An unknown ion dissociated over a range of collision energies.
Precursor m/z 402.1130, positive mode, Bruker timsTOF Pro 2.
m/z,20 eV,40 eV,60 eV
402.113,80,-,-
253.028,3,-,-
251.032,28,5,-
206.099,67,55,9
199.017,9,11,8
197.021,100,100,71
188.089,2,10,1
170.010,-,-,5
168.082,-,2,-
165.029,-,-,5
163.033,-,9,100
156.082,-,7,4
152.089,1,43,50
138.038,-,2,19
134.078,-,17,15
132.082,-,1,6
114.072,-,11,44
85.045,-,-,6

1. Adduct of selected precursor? [M+H]+
2. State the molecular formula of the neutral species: C17H21F2N3O2S2
3. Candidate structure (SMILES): Cc1sc2ncnc(SCCC(=O)N3CCC(F)(F)C(CO)C3)c2c1C
